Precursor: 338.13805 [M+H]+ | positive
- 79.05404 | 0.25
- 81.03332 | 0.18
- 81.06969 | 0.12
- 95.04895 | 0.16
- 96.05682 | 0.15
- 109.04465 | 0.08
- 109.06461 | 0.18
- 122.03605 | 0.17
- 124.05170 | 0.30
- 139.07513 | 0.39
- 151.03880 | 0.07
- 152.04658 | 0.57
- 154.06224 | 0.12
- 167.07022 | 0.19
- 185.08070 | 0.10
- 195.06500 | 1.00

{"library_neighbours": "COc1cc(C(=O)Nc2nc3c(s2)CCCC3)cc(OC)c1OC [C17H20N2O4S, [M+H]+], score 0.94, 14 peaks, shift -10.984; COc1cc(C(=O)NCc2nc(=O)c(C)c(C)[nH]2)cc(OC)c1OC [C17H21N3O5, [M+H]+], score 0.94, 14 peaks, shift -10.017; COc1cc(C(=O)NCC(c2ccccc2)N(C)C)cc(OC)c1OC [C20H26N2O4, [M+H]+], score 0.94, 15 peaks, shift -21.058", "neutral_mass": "337.1314", "candidate_formulas": "C20H19NO4 (-1.9 ppm), C11H21FN5O4P (-2.2 ppm), C14H24ClNO6 (+4.6 ppm), C14H25Cl2N3O2 (-4.8 ppm); 29 CHNOPSFCl formulas within 5 ppm", "formula": "C20H19NO4", "groups": "amide; methoxy; benzene ring", "smiles": "COc1cc(C(=O)Nc2ccc3ccccc3c2)cc(OC)c1OC", "instrument": "Orbitrap ID-X", "collision_energy": "60% (normalized)"}
